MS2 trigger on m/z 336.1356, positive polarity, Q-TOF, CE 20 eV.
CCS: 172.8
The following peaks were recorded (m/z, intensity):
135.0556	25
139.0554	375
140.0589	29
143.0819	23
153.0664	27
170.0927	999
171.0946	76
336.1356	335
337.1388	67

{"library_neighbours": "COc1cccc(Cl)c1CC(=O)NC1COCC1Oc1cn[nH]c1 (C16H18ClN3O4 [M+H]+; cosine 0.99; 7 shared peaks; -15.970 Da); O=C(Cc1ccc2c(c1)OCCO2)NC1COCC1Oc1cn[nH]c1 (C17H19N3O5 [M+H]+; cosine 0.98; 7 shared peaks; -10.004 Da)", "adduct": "[M+H]+", "formula": "C16H18FN3O4", "smiles": "COc1ccc(F)cc1CC(=O)NC1COCC1Oc1cn[nH]c1", "name": "2-(5-fluoro-2-methoxyphenyl)-N-[(3S,4S)-4-(1H-pyrazol-4-yloxy)oxolan-3-yl]acetamide"}
